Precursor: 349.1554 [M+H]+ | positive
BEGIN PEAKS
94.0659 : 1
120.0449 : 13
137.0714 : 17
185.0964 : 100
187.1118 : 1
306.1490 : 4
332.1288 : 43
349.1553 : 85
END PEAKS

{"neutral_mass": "348.1474", "formula": "C21H20N2O3", "fragments": "332.1288 C21H18NO3+, 306.1490 C20H20NO2+, 185.0964 C13H13O+, 137.0714 C7H9N2O+, 120.0449 C7H6NO+", "groups": "amide; methoxy; benzene ring", "smiles": "c1(C(C)C(=O)Nc2ccc(C(N)=O)cc2)ccc2cc(OC)ccc2c1", "instrument": "Bruker timsTOF Pro 2", "collision_energy": "20 eV", "ccs": "198.9"}
